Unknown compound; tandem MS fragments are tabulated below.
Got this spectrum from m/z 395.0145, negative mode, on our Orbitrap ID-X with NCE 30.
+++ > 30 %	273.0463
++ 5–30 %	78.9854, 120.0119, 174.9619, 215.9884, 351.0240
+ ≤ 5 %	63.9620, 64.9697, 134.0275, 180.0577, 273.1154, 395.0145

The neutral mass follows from [M-H]- as 395.0145 + 1.0073 = 396.0218 Da.
Considering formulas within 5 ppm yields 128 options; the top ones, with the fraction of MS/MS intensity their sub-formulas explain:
C13H17ClN2O6S2 +0.3 ppm, 99%
C19H9FN2O5S +0.4 ppm, 99%
C12H17N2O7PS2 +0.7 ppm, 99%
Candidates C13H17ClN2O6S2 and C19H9FN2O5S explain the spectrum equally; C13H17ClN2O6S2 is correct (+0.3 ppm, RDBE 6).
Observed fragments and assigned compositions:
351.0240 C12H16ClN2O4S2-, loss of carbon dioxide (CO2)
273.0463 C11H14ClN2O2S-, loss of C2H2O4S
215.9884 C8H7ClNO2S-, loss of C5H9NO4S
174.9619 C6H4ClO2S-, loss of C7H12N2O4S
120.0119 C3H6NO2S-, loss of C10H10ClNO4S
78.9854 CH3O2S-, loss of C12H13ClN2O4S
Fragment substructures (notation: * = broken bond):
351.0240 *c1cc(Cl)cc(S(=O)(=O)N2CCCN(S(C)(=O)=O)CC2)c1
273.0463 *c1cc(Cl)cc(S(=O)(=O)N2CCCN(*)CC2)c1
174.9619 *c1cc(Cl)cc(S(*)(=O)=O)c1
78.9854 *S(C)(=O)=O
Final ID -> CS(=O)(=O)N1CCCN(S(=O)(=O)c2cc(Cl)cc(C(=O)O)c2)CC1 | C13H17ClN2O6S2
